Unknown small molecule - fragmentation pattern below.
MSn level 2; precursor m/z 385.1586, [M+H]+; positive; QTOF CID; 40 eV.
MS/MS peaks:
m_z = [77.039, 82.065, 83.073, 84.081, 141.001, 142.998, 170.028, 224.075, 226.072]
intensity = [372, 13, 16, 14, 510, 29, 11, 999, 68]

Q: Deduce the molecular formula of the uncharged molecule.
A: C21H24N2O3S
Q: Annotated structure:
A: CC1Cc2ccccc2N1C(=O)C1CCCCN1S(=O)(=O)c1ccccc1
Q: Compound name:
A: 1-[1-(benzenesulfonyl)piperidine-2-carbonyl]-2-methyl-2,3-dihydro-1H-indole
